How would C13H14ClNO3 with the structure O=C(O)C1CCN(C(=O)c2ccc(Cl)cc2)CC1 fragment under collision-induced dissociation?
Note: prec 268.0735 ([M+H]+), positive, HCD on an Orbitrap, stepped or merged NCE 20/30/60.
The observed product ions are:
93.0335: 2, 110.9998: 2, 112.0753: 9, 129.0102: 19, 138.9942: 100, 139.0057: 25, 222.0677: 2, 268.0731: 30
